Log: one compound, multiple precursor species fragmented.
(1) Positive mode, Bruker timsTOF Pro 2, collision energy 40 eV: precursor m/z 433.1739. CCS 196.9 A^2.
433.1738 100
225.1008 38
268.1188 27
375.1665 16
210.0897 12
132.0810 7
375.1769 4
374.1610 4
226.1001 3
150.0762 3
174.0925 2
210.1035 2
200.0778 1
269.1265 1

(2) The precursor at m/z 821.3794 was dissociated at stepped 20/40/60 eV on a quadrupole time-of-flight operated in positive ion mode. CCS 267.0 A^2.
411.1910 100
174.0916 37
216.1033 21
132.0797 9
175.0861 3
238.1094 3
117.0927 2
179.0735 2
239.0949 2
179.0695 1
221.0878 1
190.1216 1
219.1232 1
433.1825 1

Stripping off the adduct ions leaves 410.1847 from 433.1739 as [M+Na]+, 410.1861 from 821.3794 as [2M+H]+.
Deduce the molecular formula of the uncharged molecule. C23H26N2O5. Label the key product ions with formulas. from the [M+Na]+ precursor, 375.1665 C21H24N2NaO3+, 374.1610 C21H23N2NaO3+, 225.1008 C12H14N2NaO+, 210.0897 C12H13NNaO+, 132.0810 C9H10N+. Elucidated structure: CC(=O)N1CCc2ccccc2C1CC(=O)NCCc1ccc(OCC(=O)O)cc1.
